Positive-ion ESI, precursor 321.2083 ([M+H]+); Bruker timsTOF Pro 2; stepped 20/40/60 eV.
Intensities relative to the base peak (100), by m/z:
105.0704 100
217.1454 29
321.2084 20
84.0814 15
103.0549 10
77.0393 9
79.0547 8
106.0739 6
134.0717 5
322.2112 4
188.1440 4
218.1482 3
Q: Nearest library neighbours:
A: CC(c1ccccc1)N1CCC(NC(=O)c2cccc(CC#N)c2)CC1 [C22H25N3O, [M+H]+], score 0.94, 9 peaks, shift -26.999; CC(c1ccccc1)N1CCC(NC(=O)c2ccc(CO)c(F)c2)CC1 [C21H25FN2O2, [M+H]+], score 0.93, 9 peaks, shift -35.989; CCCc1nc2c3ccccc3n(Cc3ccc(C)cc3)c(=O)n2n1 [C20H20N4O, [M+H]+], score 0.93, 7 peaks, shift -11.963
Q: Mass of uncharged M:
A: 320.2001
Q: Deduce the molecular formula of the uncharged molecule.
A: C20H24N4
Q: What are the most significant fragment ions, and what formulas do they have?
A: 217.1454 C12H17N4+, 188.1440 C13H18N+, 134.0717 C7H8N3+, 105.0704 C8H9+, 103.0549 C8H7+, 84.0814 C5H10N+, 79.0547 C6H7+, 77.0393 C6H5+
Q: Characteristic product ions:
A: 84.0814 = tetrahydropyridinium (piperidine type); 77.0393 = phenyl
Q: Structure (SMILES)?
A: C(#N)c1ccc(C)nc1NC1CCN(C(C)c2ccccc2)CC1
